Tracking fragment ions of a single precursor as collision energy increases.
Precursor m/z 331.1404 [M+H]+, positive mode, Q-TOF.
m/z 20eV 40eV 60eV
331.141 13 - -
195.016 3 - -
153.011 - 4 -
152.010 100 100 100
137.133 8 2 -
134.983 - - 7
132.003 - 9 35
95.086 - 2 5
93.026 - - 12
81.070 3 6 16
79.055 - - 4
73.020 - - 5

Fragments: 152.010 C3H4F2N3S+; 81.070 C6H9+
Formula: C14H20F2N4OS
Smiles: CC1(C)C2CCC1(C)C(NC(=O)Nc1nnc(C(F)F)s1)C2
